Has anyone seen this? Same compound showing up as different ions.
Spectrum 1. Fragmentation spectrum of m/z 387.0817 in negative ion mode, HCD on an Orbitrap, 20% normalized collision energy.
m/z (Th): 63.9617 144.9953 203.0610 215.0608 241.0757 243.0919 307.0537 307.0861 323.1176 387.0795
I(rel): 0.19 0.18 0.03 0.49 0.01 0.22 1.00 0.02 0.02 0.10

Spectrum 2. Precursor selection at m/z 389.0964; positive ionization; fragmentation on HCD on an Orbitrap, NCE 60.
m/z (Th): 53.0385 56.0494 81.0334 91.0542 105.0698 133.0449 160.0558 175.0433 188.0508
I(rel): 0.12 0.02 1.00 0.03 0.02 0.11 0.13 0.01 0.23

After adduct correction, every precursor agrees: 388.0890 from 387.0817 as [M-H]-; 388.0891 from 389.0964 as [M+H]+.
{"formula": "C19H17FN2O4S", "fragments": "from the [M-H]- precursor, 307.0537 C17H11N2O2S-; 203.0610 C14H7N2-", "smiles": "O=C(c1cc(-c2ccc(F)cc2)c[nH]1)N1CC(S(=O)(=O)Cc2ccco2)C1"}
